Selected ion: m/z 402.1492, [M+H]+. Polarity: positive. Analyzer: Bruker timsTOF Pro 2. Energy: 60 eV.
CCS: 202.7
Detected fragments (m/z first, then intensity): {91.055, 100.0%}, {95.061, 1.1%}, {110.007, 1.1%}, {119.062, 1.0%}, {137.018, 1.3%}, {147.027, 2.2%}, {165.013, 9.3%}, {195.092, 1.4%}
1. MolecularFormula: C20H23N3O4S
2. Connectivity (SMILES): COCC(C)(CC(=O)O)NC(=O)c1cc2c(C)nn(Cc3ccccc3)c2s1
3. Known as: 3-({1-benzyl-3-methyl-1H-thieno[2,3-c]pyrazol-5-yl}formamido)-4-methoxy-3-methylbutanoic acid
